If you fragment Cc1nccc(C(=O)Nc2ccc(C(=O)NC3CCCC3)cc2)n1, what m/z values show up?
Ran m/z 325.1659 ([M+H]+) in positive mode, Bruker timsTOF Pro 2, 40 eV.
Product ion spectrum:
mz <- c(93.045, 240.077, 146.024, 196.087, 239.094, 163.051, 95.061, 121.029, 257.103, 120.045, 119.061, 139.050, 121.041, 214.098, 66.034)
abundance <- c(100, 83, 43, 41, 32, 31, 27, 25, 17, 12, 11, 10, 9, 5, 3)
